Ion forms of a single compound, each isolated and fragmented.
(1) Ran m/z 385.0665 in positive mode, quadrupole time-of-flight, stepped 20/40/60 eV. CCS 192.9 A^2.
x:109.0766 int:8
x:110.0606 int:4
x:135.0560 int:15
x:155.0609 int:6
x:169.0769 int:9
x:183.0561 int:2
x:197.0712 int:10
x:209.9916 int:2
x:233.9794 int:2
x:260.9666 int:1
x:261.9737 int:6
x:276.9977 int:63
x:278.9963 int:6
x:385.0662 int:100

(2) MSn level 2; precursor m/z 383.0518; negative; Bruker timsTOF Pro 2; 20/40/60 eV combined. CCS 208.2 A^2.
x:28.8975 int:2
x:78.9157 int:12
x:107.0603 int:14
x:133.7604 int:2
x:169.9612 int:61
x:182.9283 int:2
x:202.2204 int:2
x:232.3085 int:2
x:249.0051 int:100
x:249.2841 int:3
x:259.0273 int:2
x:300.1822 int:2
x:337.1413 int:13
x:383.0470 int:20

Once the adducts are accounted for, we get 384.0592 from 385.0665 as [M+H]+, 384.0591 from 383.0518 as [M-H]-.
Anyone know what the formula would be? C18H17BrN4O. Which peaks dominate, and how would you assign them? from the [M+H]+ precursor, 276.9977 C12H10BrN2O+, 197.0712 C12H9N2O+, 169.0769 C11H9N2+, 135.0560 C7H7N2O+, 109.0766 C6H9N2+. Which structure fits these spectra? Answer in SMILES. CCc1c(C(=O)Nc2cnccc2C)cnn1-c1ccc(Br)cc1.
